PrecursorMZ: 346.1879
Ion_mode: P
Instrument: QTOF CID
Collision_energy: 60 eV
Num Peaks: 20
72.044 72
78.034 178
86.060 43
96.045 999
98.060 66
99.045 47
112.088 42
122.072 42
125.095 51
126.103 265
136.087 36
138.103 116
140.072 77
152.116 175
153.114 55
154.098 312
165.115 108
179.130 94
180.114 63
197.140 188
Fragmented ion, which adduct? [M+H]+. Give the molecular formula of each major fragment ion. 154.098 C7H12N3O+; 126.103 C6H12N3+; 96.045 C5H6NO+. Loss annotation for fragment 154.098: C10H12N2O2. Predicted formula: C17H23N5O3. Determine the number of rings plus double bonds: 9. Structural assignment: CC(C)c1n[nH]c(C2CN(C(=O)CCn3ccccc3=O)CCO2)n1. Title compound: 1-(3-oxo-3-{2-[3-(propan-2-yl)-1H-1,2,4-triazol-5-yl]morpholin-4-yl}propyl)-1,2-dihydropyridin-2-one.
